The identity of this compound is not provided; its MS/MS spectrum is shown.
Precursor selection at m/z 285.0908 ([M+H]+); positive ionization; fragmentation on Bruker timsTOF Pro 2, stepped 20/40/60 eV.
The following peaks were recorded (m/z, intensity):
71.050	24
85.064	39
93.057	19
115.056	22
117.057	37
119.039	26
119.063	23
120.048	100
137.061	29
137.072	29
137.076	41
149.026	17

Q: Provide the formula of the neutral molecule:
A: C12H16N2O4S
Q: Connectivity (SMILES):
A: NC(=O)c1ccc(NS(=O)(=O)CC2CCCO2)cc1
